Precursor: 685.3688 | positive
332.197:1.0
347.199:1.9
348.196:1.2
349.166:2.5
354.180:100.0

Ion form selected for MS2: [2M+Na]+
Monoisotopic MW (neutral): 331.1896
Molecular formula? C18H25N3O3
Fragmentation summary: 354.180 C18H25N3NaO3+
MS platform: Bruker timsTOF Pro 2
Energy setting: 40 eV
Collision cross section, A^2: 261.8
